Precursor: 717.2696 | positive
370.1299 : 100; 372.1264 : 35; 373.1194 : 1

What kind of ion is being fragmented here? [2M+Na]+
Which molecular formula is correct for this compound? C18H22ClN3O2
Instrument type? Bruker timsTOF Pro 2
Collision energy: 40 eV
CCS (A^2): 268.7
